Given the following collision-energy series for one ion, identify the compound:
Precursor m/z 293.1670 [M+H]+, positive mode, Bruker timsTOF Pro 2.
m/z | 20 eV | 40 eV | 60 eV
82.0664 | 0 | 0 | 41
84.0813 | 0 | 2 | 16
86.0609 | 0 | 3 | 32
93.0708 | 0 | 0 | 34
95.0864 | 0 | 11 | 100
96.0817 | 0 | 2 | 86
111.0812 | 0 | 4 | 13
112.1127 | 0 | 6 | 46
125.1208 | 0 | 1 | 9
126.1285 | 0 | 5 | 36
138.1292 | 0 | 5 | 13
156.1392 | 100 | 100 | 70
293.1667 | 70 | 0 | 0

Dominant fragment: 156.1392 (C9H18NO+) at low energy, 95.0864 (C7H11+) at high energy.
{"fragments": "156.1392 C9H18NO+; 138.1292 C9H16N+; 126.1285 C8H16N+; 112.1127 C7H14N+; 111.0812 C7H11O+; 96.0817 C6H10N+; 95.0864 C7H11+; 84.0813 C5H10N+", "formula": "C16H21FN2O2", "smiles": "N1(Cc2nc3ccc(F)cc3o2)CCC(CO)(CCC)C1", "name": "{1-[(6-fluoro-1,3-benzoxazol-2-yl)methyl]-3-propylpyrrolidin-3-yl}methanol"}
